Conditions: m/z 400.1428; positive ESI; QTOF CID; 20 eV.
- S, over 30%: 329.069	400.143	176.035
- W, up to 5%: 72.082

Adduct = [M+H]+
Formula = C21H22ClN3O3
Fragments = 329.069 C17H14ClN2O3+, 176.035 C9H6NO3+, 72.082 C4H10N+
Name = N-[2-(3-chlorophenyl)-2-(pyrrolidin-1-yl)ethyl]-3-oxo-3,4-dihydro-2H-1,4-benzoxazine-7-carboxamide
Smiles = O=C1COc2cc(C(=O)NCC(c3cccc(Cl)c3)N3CCCC3)ccc2N1
